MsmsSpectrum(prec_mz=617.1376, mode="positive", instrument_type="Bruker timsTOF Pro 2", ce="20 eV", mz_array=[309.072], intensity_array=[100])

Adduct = [2M+H]+
Formula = C14H16N2O2S2
Rdbe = 8
